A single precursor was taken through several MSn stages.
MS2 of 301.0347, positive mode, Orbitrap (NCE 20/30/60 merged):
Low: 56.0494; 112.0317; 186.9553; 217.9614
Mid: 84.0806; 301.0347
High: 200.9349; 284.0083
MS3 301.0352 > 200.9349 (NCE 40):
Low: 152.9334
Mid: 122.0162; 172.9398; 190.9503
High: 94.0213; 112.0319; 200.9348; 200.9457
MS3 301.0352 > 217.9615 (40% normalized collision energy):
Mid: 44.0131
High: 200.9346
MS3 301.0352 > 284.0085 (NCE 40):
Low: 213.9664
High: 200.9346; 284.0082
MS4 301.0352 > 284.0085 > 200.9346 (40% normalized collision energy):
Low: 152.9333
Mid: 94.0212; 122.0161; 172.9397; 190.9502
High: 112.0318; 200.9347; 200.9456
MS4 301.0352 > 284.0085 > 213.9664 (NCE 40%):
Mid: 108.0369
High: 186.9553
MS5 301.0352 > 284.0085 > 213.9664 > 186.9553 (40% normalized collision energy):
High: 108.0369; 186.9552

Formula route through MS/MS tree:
C12H15BrFN2O+ -(C5H12N2)-> C7H3BrFO+
C12H15BrFN2O+ -(C5H9N)-> C7H6BrFNO+
C12H15BrFN2O+ -(H3N)-> C12H12BrFNO+ -(C5H9N)-> C7H3BrFO+
C12H15BrFN2O+ -(H3N)-> C12H12BrFNO+ -(C4H6O)-> C8H6BrFN+ -(CHN)-> C7H5BrF+
Which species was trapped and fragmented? [M+H]+
Empirical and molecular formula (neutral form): C12H14BrFN2O
Tentative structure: NCC1CCCN1C(=O)c1ccc(Br)cc1F
